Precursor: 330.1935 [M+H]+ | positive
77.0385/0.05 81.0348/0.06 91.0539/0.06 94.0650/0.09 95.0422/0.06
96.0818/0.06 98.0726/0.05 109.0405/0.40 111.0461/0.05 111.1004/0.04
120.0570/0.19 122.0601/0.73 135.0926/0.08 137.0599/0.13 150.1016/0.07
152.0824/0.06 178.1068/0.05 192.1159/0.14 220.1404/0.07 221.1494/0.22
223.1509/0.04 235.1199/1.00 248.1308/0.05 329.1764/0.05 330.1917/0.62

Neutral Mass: 329.1852
Candidate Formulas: C15H28N3O3P (-1.8 ppm), C9H25ClFN9O (+2.3 ppm), C17H23N5O2 (+3.2 ppm), C14H24F5N3 (-8.6 ppm); 25 CHNOPSFCl formulas within 10 ppm
Formula: C17H23N5O2
Precursor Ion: C17H24N5O2+
Fragments: 235.1199 C11H15N4O2+; 122.0601 C7H8NO+; 120.0570 C6H6N3+
Rdbe: 9
Groups: amide, methoxy, pyrrolidine, pyrimidine
Smiles: COC1CC(CNC(=O)c2c(C)ccn2C)N(c2ccncn2)C1
Instrument: Bruker timsTOF Pro 2
Collision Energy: 20/40/60 eV combined
